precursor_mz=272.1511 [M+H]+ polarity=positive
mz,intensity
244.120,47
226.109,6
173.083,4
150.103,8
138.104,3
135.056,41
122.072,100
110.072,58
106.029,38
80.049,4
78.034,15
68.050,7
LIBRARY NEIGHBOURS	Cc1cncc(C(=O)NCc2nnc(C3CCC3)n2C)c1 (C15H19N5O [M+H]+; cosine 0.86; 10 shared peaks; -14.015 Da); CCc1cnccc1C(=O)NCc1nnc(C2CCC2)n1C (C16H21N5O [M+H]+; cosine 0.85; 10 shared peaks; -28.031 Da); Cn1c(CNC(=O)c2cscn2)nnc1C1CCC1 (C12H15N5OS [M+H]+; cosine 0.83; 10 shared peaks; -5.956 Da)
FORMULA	C14H17N5O
FRAGMENTS	244.120 C12H14N5O+; 226.109 C12H12N5+; 150.103 C8H12N3+; 135.056 C7H7N2O+; 122.072 C6H8N3+; 110.072 C5H8N3+; 106.029 C6H4NO+; 78.034 C5H4N+
SMILES	Cn1c(CNC(=O)c2ccncc2)nnc1C1CCC1
INSTRUMENT	Bruker timsTOF Pro 2
COLLISION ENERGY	40 eV
CCS	167.7
